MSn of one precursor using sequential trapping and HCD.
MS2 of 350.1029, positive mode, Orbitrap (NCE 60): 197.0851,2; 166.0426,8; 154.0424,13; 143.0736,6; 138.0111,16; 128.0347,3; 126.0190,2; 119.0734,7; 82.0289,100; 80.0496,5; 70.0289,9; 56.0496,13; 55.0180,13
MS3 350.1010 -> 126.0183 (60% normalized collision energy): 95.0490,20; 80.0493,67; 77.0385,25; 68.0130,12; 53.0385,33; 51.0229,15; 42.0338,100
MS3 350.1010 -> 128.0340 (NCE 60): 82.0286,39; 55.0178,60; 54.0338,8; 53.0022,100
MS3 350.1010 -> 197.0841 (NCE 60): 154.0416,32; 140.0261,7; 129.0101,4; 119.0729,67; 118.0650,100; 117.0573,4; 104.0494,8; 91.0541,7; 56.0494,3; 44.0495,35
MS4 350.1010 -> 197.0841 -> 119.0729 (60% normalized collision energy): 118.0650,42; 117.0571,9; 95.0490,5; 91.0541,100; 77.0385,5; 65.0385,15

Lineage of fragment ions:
C15H17ClN5O3+ -(C5H3N3O3)-> C10H14ClN2+ -(C2H5ClN)-> C8H9N+
- How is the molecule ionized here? [M+H]+
- Empirical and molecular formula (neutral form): C15H16ClN5O3
- Assigned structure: O=C(O)Cn1cc(C(=O)N2CCN(c3cccc(Cl)c3)CC2)nn1
